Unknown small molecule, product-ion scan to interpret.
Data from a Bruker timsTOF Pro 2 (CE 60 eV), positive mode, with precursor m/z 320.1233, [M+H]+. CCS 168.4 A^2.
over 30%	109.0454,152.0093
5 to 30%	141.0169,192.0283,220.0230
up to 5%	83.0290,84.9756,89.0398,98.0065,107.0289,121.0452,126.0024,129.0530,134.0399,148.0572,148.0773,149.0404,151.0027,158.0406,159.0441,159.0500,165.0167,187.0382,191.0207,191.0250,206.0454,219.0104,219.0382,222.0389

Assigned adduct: [M+H]+. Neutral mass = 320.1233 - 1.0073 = 319.1160 Da.
47 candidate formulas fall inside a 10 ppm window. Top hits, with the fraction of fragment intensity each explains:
C16H18FN3OS +1.8 ppm, 98%
C13H19F2N3O2S -1.8 ppm, 80%
C14H23FNO2PS -3.4 ppm, 79%
C13H16F3N3O3 +5.2 ppm, 96%
C9H15F2N9S +6.6 ppm, 98%
Both C16H18FN3OS and C9H15F2N9S annotate the same product ions, yet the formula is C16H18FN3OS (+1.8 ppm, RDBE 9).
Can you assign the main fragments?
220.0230 C11H7FNOS+, loss of C5H12N2
192.0283 C10H7FNS+, loss of C6H12N2O
109.0454 C7H6F+, loss of C9H13N3OS; fluorobenzyl
Fragment-to-structure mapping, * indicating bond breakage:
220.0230 *C(=O)c1csc(Cc2ccccc2F)n1
192.0283 *c1csc(Cc2ccccc2F)n1
109.0454 *Cc1ccccc1F
Our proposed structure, NCC1CCN(C(=O)c2csc(Cc3ccccc3F)n2)C1, matches the formula C16H18FN3OS.
